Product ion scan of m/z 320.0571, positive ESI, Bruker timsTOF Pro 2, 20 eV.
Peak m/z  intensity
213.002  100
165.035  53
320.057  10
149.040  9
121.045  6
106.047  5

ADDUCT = [M+H]+
FORMULA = C13H12F3NO3S
SMILES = Cc1c(S(=O)(=O)N2CC(F)C(F)C2)oc2ccc(F)cc12
